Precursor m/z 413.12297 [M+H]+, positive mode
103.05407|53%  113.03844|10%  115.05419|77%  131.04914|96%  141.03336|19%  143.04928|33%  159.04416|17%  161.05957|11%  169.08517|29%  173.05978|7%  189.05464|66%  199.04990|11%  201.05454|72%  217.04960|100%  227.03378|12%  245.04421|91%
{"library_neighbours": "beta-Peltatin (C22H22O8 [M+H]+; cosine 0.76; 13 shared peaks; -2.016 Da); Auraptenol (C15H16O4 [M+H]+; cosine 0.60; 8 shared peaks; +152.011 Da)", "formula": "C22H20O8", "fragments": "245.04421 C13H9O5+; 217.04960 C12H9O4+; 201.05454 C12H9O3+; 189.05464 C11H9O3+; 169.08517 C9H13O3+; 143.04928 C10H7O+; 131.04914 C9H7O+; 103.05407 C8H7+", "class": "Lignans, neolignans and related compounds / Lignan lactones", "np_class": "Shikimates and Phenylpropanoids > Lignans", "smiles": "COc1cc(C2c3cc4c(cc3C(=O)C3COC(=O)C32)OCO4)cc(OC)c1OC", "name": "Podophyllotoxone", "reported_from": "Sinopodophyllum hexandrum, Podophyllum peltatum, among others", "instrument": "Orbitrap ID-X, MSn scans merged into one pseudo-MS2", "collision_energy": "NCE 20/30/40/60 merged"}
